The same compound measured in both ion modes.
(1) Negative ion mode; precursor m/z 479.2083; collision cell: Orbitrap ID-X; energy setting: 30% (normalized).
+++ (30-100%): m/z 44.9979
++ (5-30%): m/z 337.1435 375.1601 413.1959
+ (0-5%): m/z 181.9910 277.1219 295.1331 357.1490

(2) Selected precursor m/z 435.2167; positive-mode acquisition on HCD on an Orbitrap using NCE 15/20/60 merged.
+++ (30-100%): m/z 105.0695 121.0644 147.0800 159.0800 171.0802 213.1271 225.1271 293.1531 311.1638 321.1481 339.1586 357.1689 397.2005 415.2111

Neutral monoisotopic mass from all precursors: 434.2101 from 479.2083 as [M+HCOO]-, 434.2094 from 435.2167 as [M+H]+.
1. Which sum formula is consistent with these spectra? C24H31FO6
2. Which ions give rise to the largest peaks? from the [M+H]+ precursor, 339.1586 C21H23O4+; 171.0802 C12H11O+; 159.0800 C11H11O+; 147.0800 C10H11O+; 121.0644 C8H9O+
3. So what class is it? Steroids and steroid derivatives / Hydroxysteroids
4. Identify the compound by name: Triamcinolone acetonide
5. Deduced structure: CC1(C)OC2CC3C4CCC5=CC(=O)C=CC5(C)C4(F)C(O)CC3(C)C2(C(=O)CO)O1
